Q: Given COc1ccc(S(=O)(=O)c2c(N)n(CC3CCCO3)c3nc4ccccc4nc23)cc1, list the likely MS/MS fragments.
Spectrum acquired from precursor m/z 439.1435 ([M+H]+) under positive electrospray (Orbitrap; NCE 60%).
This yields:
m/z 43.018=29[C2H3O+] 57.070=9[C4H9+] 67.054=18[C5H7+] 85.065=38[C5H9O+] 183.066=10[C10H7N4+] 184.074=29 199.061=100 265.108=10[C15H13N4O+] 283.119=74
